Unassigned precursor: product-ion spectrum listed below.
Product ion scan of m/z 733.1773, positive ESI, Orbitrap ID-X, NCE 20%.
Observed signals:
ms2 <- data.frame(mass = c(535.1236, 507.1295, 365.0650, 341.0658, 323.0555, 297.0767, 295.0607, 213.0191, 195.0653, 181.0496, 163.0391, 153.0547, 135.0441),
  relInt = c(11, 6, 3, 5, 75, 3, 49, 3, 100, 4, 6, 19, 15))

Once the [M+H]+ adduct is accounted for, M = 733.1773 - 1.0073 = 732.1700 Da.
896 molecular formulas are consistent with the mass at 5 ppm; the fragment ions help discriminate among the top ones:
C28H26F2N10O12 +0.1 ppm, 100%
C34H33FO17 -0.2 ppm, 100%
C37H32O16 +1.4 ppm, 99%
Fragment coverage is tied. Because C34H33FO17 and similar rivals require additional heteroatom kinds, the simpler C37H32O16 is chosen (+1.4 ppm; RDBE 22).
Here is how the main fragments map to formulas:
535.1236 C28H23O11+, loss of C9H10O5
323.0555 C18H11O6+, loss of C19H22O10
295.0607 C17H11O5+, loss of C20H22O11
195.0653 C10H11O4+, loss of C27H22O12
163.0391 C9H7O3+, loss of C28H26O13; caffeoyl acylium
153.0547 C8H9O3+, loss of C29H24O13
135.0441 C8H7O2+, loss of C29H26O14
Confirmed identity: 9'-Methyl lithospermate B, C37H32O16, C(=O)(O)C(Cc1ccc(O)c(O)c1)OC(=O)C1c2c(C=CC(=O)OC(Cc3ccc(O)c(O)c3)C(=O)OC)ccc(O)c2OC1c1ccc(O)c(O)c1
